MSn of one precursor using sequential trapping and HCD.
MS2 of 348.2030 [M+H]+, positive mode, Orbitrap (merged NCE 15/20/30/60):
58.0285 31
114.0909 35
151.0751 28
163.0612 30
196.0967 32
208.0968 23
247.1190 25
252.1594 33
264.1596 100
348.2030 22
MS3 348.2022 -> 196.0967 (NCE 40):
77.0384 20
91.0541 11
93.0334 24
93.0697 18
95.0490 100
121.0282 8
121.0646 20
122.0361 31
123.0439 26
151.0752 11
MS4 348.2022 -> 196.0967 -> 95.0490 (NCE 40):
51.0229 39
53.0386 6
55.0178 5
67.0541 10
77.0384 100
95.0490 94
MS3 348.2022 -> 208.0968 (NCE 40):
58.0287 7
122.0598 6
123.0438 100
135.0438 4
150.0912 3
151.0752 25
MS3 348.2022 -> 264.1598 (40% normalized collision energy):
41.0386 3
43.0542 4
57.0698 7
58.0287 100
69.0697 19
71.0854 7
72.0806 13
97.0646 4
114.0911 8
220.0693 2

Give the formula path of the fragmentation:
C17H26N5O3+ -(C7H12N4)-> C10H14NO3+ -(C4H7NO2)-> C6H7O+
C17H26N5O3+ -(C6H12N4)-> C11H14NO3+
C17H26N5O3+ -(C2H4N4)-> C15H22NO3+
Assigned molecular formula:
C17H25N5O3
Structure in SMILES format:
CCOc1cc(CNc2ncn[nH]2)ccc1OCC(=O)NC(C)(C)C
